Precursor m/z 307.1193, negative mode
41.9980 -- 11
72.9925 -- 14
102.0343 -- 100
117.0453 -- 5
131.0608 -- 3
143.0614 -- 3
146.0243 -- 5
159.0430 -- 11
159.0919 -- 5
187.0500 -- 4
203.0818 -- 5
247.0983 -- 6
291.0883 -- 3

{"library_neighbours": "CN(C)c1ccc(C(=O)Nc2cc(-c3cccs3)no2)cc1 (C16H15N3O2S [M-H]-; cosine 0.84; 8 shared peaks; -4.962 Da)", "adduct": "[M-H]-", "formula": "C17H16N4O2", "fragments": "159.0430 C8H5N3O-, 102.0343 C7H4N-, 41.9980 CNO-", "diagnostic_ions": "41.9980 = cyanate", "smiles": "CN(C)c1cccc(C(=O)Nc2cc(-c3cccnc3)no2)c1", "name": "3-(DIMETHYLAMINO)-N-[3-(PYRIDIN-3-YL)-1,2-OXAZOL-5-YL]BENZAMIDE", "instrument": "Orbitrap ID-X", "collision_energy": "60% (normalized)"}
